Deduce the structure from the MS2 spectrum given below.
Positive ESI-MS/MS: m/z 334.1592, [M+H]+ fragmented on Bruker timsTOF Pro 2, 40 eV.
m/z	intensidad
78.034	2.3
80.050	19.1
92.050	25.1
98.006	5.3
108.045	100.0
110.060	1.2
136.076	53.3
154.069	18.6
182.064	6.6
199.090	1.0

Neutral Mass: 333.1511
Precursor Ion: C17H24N3O2S+
Formula: C17H23N3O2S
Rdbe: 8
Smiles: CCOc1ncccc1CNC(=O)Cc1csc(C(C)(C)C)n1
